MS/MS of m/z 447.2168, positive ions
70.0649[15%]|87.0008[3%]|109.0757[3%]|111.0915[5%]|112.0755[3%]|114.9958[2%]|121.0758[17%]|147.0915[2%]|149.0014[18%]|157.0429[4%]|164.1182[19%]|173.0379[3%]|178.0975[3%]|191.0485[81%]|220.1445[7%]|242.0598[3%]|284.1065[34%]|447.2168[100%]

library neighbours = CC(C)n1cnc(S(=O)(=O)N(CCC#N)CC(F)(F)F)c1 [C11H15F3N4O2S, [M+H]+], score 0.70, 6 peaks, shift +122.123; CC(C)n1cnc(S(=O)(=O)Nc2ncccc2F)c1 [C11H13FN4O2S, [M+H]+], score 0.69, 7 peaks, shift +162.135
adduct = [M+H]+
formula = C21H30N6O3S
precursor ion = C21H31N6O3S+
fragments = 284.1065 C12H18N3O3S+, 191.0485 C6H11N2O3S+, 164.1182 C9H14N3+
smiles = CC(C)n1cnc(S(=O)(=O)N2CCCC(C(=O)N3CCN(c4ccccn4)CC3)C2)c1
name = 1-(1-{[1-(PROPAN-2-YL)-1H-IMIDAZOL-4-YL]SULFONYL}PIPERIDINE-3-CARBONYL)-4-(PYRIDIN-2-YL)PIPERAZINE
instrument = Orbitrap ID-X
collision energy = stepped or merged NCE 20/45/60
